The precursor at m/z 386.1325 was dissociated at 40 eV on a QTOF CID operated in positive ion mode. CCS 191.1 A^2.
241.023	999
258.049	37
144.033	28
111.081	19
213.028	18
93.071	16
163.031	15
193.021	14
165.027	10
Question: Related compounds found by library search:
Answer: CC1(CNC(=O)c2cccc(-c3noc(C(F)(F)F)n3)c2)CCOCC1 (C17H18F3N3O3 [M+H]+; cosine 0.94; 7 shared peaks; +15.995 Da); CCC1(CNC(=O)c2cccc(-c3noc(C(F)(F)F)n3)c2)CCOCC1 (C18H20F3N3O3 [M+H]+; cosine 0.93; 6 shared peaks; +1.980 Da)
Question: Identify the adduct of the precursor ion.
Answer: [M+H]+
Question: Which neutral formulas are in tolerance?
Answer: C17H18F3N3O4 (+0.7 ppm), C12H19ClF3N7O2 (+3.0 ppm), C14H18F2N7O2P (+6.4 ppm), C15H26ClF2N3S2 (+7.1 ppm), C20H20ClF4N (+8.3 ppm); 122 CHNOPSFCl formulas within 10 ppm
Question: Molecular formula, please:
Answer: C17H18F3N3O4
Question: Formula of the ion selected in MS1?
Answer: C17H19F3N3O4+
Question: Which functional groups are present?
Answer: amide; alcohol; benzene ring; trifluoromethyl
Question: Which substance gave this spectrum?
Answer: N-{[4-(hydroxymethyl)oxan-4-yl]methyl}-3-[5-(trifluoromethyl)-1,2,4-oxadiazol-3-yl]benzamide
Question: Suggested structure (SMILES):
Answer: O=C(NCC1(CO)CCOCC1)c1cccc(-c2noc(C(F)(F)F)n2)c1
